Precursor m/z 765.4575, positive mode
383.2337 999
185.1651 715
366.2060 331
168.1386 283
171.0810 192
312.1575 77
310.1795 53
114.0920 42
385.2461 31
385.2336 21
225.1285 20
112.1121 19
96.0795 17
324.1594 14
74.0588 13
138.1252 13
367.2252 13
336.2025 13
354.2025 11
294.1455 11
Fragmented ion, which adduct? [2M+H]+. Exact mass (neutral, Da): 382.2256. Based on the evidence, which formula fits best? C23H30N2O3. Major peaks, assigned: 383.2337 C23H31N2O3+; 366.2060 C23H28NO3+; 185.1651 C10H21N2O+. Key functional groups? amide, methoxy, primary amine, benzene ring, piperidine. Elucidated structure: c1cc2cccc(CC(=O)N3CCC(C4CC(N)CCO4)CC3)c2cc1OC. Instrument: Bruker timsTOF Pro 2. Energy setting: 60 eV. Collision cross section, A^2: 269.2.
